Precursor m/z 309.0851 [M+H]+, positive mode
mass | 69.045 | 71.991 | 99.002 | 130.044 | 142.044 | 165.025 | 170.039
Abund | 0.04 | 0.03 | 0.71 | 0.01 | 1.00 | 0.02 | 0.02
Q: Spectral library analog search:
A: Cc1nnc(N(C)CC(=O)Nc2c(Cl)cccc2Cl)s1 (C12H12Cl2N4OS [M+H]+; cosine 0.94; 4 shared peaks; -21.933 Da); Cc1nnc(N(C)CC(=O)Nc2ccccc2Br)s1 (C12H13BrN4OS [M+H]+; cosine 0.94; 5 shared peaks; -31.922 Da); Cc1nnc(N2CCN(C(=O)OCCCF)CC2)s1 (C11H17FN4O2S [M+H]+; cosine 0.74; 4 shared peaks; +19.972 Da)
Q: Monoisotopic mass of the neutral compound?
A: 308.0766
Q: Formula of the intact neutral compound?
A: C13H16N4OS2
Q: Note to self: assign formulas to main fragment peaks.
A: 142.044 C5H8N3S+, 99.002 C3H3N2S+, 69.045 C3H5N2+
Q: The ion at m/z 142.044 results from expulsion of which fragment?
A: C8H9NOS
Q: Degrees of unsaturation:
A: 8
Q: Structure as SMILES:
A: CSc1ccccc1NC(=O)CN(C)c1nnc(C)s1
Q: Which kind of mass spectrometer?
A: Bruker timsTOF Pro 2
Q: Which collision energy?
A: 40 eV
